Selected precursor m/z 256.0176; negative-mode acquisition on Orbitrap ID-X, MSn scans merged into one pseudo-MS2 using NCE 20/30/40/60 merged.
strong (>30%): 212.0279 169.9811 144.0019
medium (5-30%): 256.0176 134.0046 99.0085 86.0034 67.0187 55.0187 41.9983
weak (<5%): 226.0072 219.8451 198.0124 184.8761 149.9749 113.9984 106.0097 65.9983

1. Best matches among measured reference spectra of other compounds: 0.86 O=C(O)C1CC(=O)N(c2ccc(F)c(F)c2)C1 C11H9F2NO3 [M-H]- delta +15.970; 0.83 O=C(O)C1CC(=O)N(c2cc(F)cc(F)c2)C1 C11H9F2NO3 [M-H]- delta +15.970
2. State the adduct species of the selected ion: [M-H]-
3. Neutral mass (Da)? 257.0255
4. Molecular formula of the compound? C11H9ClFNO3
5. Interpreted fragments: 212.0279 C10H8ClFNO-, 169.9811 C7H2ClFNO-, 144.0019 C6H4ClFN-, 99.0085 C4H3O3-, 41.9983 CNO-
6. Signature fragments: 41.9983 = cyanate
7. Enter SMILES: O=C(O)C1CC(=O)N(c2ccc(Cl)c(F)c2)C1
